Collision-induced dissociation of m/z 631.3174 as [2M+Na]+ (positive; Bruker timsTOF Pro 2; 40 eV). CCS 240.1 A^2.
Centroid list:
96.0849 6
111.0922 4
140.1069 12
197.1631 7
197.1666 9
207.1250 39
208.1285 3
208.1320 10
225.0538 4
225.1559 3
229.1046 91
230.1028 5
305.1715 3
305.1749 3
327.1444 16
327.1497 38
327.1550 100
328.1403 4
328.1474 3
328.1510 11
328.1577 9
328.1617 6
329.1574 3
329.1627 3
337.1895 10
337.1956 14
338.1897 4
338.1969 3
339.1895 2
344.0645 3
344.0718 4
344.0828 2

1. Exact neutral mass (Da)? 304.1648
2. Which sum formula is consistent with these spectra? C14H20N6O2
3. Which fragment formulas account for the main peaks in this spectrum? 327.1550 C14H20N6NaO2+, 230.1028 C11H12N5O+, 207.1250 C10H15N4O+, 111.0922 C6H11N2+
4. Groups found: lactam, tertiary amine, piperazine, pyrazole
5. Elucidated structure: CCc1noc(C(C)N2CCN(c3cnn(C)c3)C(=O)C2)n1
